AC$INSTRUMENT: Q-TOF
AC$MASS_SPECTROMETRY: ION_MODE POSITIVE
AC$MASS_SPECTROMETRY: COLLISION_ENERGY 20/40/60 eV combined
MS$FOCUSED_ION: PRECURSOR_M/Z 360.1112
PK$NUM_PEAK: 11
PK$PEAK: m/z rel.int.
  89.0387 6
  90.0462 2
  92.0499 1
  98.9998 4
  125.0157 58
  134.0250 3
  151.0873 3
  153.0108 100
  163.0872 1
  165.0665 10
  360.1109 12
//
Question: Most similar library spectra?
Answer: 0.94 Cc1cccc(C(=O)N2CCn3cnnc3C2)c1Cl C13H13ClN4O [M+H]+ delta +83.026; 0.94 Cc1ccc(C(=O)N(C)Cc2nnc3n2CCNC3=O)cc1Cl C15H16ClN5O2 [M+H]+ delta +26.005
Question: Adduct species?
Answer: [M+H]+
Question: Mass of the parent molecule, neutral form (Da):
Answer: 359.1037
Question: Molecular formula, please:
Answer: C18H18ClN3O3
Question: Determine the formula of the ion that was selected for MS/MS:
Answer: C18H19ClN3O3+
Question: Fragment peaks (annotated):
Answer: 165.0665 C8H9N2O2+; 153.0108 C8H6ClO+; 134.0250 C7H4NO2+; 125.0157 C7H6Cl+; 89.0387 C7H5+
Question: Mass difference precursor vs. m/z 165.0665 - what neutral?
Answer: C10H10ClNO
Question: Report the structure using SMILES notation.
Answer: CNC(=O)c1ncoc1C1C2CC1N(C(=O)c1cc(Cl)ccc1C)C2
